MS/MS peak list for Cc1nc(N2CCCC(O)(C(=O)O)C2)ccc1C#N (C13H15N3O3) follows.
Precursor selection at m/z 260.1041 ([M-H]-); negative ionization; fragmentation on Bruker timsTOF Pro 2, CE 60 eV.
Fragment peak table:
m/z	RA	label
146.0706	3	C8H8N3-
132.0570	93	C7H6N3-
131.0607	7	C8H7N2-
116.0249	4	C6H2N3-
91.0300	100
